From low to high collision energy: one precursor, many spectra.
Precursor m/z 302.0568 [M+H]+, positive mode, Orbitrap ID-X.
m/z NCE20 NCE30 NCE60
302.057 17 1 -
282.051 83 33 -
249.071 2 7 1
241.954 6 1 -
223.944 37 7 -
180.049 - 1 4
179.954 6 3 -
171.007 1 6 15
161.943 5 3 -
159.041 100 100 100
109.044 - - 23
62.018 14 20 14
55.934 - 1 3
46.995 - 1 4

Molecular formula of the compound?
C12H10F3N3OS
SMILES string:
Cc1n[nH]c(SCc2cccc(C(F)(F)F)c2)nc1=O
